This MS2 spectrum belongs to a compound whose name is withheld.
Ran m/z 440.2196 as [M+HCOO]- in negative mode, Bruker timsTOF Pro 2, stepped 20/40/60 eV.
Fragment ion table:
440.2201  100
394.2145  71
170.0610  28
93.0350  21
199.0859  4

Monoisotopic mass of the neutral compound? 395.2209. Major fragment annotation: 394.2145 C23H28N3O3-; 170.0610 C11H8NO-; 93.0350 C6H5O-. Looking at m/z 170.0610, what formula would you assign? C11H8NO-. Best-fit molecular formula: C23H29N3O3. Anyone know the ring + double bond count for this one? 11. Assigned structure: O=C(NCc1ccc(Oc2ccccc2)nc1)NC1CCC2(CCOCC2)CC1.
